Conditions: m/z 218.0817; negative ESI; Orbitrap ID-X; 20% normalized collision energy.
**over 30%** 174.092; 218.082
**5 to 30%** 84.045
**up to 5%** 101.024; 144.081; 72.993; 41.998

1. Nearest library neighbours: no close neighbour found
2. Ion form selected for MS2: [M-H]-
3. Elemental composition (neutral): C12H13NO3
4. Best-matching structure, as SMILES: O=C(O)c1cccc(CN2CCCC2=O)c1
